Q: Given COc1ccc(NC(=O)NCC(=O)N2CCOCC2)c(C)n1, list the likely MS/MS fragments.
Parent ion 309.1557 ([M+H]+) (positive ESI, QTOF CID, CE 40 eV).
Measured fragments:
• 165.0666 → 100
• 150.0430 → 30
• 133.0406 → 9
• 122.0482 → 4
• 105.0459 → 3
• 88.0770 → 3
CCS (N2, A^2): 176.2
